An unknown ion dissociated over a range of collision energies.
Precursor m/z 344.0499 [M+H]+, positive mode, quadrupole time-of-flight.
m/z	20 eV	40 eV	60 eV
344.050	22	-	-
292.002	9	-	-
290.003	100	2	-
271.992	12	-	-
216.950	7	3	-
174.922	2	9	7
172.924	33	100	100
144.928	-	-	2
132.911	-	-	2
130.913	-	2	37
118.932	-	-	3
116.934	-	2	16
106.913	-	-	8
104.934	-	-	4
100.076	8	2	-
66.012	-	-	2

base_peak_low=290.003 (C10H13BrNO4+); base_peak_high=172.924 (C5H2BrO2+)
Formula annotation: C14H18BrNO4. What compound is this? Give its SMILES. c1(C(=O)N2CCOC(COCC3CC3)C2)ccoc1Br.
